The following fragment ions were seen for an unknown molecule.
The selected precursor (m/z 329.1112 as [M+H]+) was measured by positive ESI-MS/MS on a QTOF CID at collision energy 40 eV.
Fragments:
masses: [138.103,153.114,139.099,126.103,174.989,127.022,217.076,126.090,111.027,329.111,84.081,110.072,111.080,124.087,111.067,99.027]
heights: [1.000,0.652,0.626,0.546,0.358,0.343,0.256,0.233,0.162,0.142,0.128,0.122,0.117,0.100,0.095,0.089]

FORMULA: C13H20N4O2S2
SMILES: Cc1cc(S(=O)(=O)NCc2nnc(C(C)C)n2C)sc1C
NAME: 4,5-dimethyl-N-{[4-methyl-5-(propan-2-yl)-4H-1,2,4-triazol-3-yl]methyl}thiophene-2-sulfonamide
